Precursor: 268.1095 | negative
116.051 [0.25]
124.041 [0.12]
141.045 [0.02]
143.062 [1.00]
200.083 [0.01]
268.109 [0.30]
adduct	[M-H]-
formula	C15H15N3O2
groups	amide; benzene ring; pyridine
smiles	O=C(CNC(=O)C1CC1)Nc1cnc2ccccc2c1
instrument	Bruker timsTOF Pro 2
collision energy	20/40/60 eV combined
ccs	168.3
